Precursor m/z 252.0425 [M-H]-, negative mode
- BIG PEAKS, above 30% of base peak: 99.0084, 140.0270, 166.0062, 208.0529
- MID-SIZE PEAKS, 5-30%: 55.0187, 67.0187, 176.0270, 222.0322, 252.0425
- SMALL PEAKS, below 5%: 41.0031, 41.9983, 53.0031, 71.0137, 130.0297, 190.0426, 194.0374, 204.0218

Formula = C12H12ClNO3
Rdbe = 7
Smiles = Cc1ccc(Cl)cc1N1CC(C(=O)O)CC1=O
Name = 1-(5-chloro-2-methylphenyl)-5-oxopyrrolidine-3-carboxylic acid
Instrument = Orbitrap ID-X, MSn scans merged into one pseudo-MS2
Collision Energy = NCE 20/30/40/60 merged
